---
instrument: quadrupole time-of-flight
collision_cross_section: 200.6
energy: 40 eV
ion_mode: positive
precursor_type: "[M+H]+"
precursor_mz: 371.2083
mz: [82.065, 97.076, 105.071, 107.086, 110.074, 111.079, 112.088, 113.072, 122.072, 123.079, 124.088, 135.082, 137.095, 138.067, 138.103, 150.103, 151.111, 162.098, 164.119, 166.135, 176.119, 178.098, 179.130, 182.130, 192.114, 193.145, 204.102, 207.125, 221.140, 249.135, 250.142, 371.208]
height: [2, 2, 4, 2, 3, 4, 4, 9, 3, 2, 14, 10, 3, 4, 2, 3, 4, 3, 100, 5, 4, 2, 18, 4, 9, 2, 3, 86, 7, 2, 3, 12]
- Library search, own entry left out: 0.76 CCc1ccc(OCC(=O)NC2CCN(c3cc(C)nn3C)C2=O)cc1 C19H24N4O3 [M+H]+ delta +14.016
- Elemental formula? C20H26N4O3
- MS2 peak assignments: 221.140 C11H17N4O+; 207.125 C10H15N4O+; 192.114 C10H14N3O+; 179.130 C9H15N4+; 164.119 C9H14N3+; 135.082 C9H11O+; 124.088 C6H10N3+; 113.072 C5H9N2O+
- List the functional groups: amide, lactam, benzene ring, pyrazole
- Which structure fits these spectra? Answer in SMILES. Cc1cc(N2CCCC(NC(=O)COc3ccc(C)c(C)c3)C2=O)n(C)n1
